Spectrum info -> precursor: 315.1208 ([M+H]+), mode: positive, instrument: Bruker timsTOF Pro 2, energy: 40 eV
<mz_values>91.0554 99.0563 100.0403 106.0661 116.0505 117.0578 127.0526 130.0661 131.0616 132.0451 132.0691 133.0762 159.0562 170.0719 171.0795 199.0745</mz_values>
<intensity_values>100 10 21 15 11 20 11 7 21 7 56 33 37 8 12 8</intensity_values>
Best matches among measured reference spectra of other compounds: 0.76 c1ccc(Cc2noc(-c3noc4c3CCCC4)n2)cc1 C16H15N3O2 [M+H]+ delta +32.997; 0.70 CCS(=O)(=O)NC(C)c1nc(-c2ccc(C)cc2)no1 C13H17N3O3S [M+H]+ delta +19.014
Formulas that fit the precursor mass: C12H27O3PS2 (-1.3 ppm), C19H19FOS (-1.7 ppm), C14H14N6O3 (+2.5 ppm), C12H19N4O4P (-2.8 ppm); 54 CHNOPSFCl formulas within 10 ppm
MolecularFormula: C14H14N6O3
Which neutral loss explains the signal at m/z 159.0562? C5H8N4O2
Molecular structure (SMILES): n1nn(Cc2nc(Cc3ccccc3)no2)nc1CC(=O)OC
